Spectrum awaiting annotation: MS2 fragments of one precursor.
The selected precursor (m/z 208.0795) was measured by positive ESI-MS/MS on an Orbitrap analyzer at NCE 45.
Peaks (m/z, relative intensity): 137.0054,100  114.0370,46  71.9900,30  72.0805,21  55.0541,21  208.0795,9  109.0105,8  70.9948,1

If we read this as [M+H]+, the neutral should be 208.0795 - 1.0073 = 207.0722 Da.
We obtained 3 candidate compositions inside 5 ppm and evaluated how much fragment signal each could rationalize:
C11H13NOS +2.1 ppm, 100%
C8H14FNO2S -3.4 ppm, 52%
C6H8F3N5 -4.6 ppm, 9%
Highest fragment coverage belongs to C11H13NOS, which deviates by +2.1 ppm and has RDBE 6.
Subformula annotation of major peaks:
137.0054 C7H5OS+, loss of pyrrolidine (C4H9N)
114.0370 C5H8NS+, loss of C6H6O
109.0105 C6H5S+, loss of C5H9NO
72.0805 C4H10N+, loss of C7H4OS
71.9900 C2H2NS+, loss of C9H12O
55.0541 C4H7+, loss of C7H7NOS
Annotation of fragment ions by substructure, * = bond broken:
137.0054 *C(=S)c1ccccc1O
114.0370 *C(=S)N1CCCC1
72.0805 *N1CCCC1
55.0541 *CCCC*
Conclusion: K-Ras-IN-1, C11H13NOS, Oc1ccccc1C(=S)N1CCCC1.
Classification: Phenols / 1-hydroxy-4-unsubstituted benzenoids
